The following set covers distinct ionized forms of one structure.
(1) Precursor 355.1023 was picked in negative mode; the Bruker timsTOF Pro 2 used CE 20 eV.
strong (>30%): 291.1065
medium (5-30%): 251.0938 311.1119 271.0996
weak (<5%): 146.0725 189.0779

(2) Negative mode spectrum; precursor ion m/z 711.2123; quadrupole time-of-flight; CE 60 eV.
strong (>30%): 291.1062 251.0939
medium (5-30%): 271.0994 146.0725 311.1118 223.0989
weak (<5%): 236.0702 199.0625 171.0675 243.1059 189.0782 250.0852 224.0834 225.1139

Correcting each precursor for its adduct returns 356.1096 from 355.1023 as [M-H]-, 356.1098 from 711.2123 as [2M-H]-.
FORMULA: C15H15F3N4O3
FRAGMENTS: from the [2M-H]- precursor, 291.1062 C14H13F2N4O-; 251.0939 C14H11N4O-; 223.0989 C13H11N4-; 199.0625 C10H7N4O-; 146.0725 C8H8N3-
SMILES: Cc1cc2ncc(C(=O)N3CCC(C(=O)O)(C(F)(F)F)C3)c(C)n2n1
